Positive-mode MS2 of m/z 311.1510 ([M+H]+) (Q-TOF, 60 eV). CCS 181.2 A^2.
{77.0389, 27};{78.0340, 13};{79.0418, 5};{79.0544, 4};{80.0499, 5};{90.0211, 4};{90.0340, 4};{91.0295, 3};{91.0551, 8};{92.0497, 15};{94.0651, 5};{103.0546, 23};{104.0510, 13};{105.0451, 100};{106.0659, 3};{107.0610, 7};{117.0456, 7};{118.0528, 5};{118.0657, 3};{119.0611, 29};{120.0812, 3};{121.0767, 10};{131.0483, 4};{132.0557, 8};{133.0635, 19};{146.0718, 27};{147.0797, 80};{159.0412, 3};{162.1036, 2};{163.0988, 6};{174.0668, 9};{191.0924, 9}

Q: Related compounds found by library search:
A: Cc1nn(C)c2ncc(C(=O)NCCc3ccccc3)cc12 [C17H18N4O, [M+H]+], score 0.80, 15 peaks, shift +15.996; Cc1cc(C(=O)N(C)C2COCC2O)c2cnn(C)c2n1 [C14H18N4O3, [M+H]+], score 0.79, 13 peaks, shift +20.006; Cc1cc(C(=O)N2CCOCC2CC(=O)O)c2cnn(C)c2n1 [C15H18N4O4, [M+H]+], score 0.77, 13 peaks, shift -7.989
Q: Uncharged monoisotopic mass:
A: 310.1430
Q: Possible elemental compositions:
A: C12H21F3N4S (-0.6 ppm), C17H18N4O2 (+2.4 ppm), C9H22N6O4S (+4.5 ppm), C12H18F4N4O (+6.6 ppm); 31 CHNOPSFCl formulas within 10 ppm
Q: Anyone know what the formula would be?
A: C17H18N4O2
Q: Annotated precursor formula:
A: C17H19N4O2+
Q: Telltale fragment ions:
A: 91.0551 = benzyl/tropylium; 77.0389 = phenyl
Q: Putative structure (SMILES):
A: Cc1cc(C(=O)NC(CO)c2ccccc2)c2cnn(C)c2n1
